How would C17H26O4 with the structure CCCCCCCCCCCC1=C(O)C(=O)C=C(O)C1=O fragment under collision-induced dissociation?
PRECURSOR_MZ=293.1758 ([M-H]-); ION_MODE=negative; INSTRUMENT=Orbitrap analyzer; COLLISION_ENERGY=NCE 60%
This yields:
# DOMINANT, >30%
96.0217 [C5H4O2-] 124.0165 [C6H4O3-] 152.0115 [C7H4O4-]
# INTERMEDIATE, 5-30%
123.0088 [C6H3O3-] 95.0138 [C5H3O2-] 165.0192 [C8H5O4-] 265.1797 [C16H25O3-] 166.0271 [C8H6O4-] 111.0088 [C5H3O3-] 293.1745 [C17H25O4-] 41.0031 [C2HO-] 59.0137
